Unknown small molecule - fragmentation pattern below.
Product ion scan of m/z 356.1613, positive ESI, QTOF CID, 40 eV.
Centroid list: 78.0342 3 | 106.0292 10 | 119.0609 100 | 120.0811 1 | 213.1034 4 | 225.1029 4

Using [M+H]+, the arithmetic 356.1613 - 1.0073 gives 355.1540 Da for M.
Accurate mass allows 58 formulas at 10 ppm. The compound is C19H21N3O4 (+2.3 ppm, 11 rings plus double bonds).
So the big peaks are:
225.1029 C14H13N2O+, loss of C5H9NO3
213.1034 C13H13N2O+, loss of C6H9NO3
119.0609 C7H7N2+, loss of C12H15NO4
106.0292 C6H4NO+, loss of C13H18N2O3
Substructures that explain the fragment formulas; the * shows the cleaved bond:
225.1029 *Cc1ccc(N(C)C(=O)c2ccncc2)cc1
213.1034 *c1ccc(N(C)C(=O)c2ccncc2)cc1
106.0292 *C(=O)c1ccncc1
So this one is 2,2-dimethyl-2-({[4-(N-methylpyridine-4-amido)phenyl]methyl}carbamoyl)acetic acid, C19H21N3O4, with SMILES CN(C(=O)c1ccncc1)c1ccc(CNC(=O)C(C)(C)C(=O)O)cc1.
